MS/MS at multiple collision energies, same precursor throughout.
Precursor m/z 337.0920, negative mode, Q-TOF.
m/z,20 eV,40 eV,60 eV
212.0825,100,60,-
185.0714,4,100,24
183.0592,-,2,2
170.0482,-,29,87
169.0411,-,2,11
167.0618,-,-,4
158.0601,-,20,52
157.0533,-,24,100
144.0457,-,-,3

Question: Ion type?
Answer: [M-H]-
Question: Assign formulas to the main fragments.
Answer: 212.0825 C12H10N3O-, 185.0714 C11H9N2O-, 170.0482 C10H6N2O-, 169.0411 C10H5N2O-, 158.0601 C10H8NO-
Question: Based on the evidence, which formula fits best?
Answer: C15H13F3N4O2
Question: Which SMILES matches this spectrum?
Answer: N#CC1CN(C(=O)NCC(F)(F)F)CC12C(=O)Nc1ccccc12
